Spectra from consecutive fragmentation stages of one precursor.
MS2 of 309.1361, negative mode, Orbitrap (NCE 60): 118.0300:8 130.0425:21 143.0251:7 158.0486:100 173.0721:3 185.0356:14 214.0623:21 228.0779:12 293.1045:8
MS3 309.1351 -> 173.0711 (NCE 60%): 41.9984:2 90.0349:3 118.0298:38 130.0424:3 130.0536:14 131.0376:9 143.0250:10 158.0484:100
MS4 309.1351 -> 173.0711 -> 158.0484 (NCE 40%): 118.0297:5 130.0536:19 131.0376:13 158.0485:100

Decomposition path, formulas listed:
C17H17N4O2- -(C7H8N2O)-> C10H9N2O- -(CH3)-> C9H6N2O-
Which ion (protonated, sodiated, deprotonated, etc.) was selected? [M-H]-
From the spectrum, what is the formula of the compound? C17H18N4O2
In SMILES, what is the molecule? COc1ccc(-c2[nH]ncc2C(=O)NCCn2cccc2)cc1
